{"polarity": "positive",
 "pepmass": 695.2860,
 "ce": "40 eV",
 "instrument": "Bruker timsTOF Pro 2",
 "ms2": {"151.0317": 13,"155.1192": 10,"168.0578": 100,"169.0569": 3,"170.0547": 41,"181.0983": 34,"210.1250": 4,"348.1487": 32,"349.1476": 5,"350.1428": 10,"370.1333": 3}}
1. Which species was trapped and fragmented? [2M+H]+
2. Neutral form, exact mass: 347.1401
3. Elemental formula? C18H22ClN3O2
4. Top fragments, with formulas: 168.0578 C9H11ClN+, 155.1192 C8H15N2O+, 151.0317 C9H8Cl+
5. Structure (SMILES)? Cc1noc(C)c1CCCNC(=O)NC1CC1c1cccc(Cl)c1
